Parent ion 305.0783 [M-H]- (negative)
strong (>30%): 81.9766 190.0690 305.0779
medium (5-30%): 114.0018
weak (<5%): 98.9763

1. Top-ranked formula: C12H16F2N2O3S
2. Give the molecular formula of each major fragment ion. 190.0690 C8H10F2NO2-, 114.0018 C4H4NOS-
3. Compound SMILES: COc1cc(C(=O)NCC2(O)CCC(F)(F)CC2)sn1
4. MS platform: Bruker timsTOF Pro 2
5. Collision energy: stepped 20/40/60 eV
6. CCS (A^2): 167.1
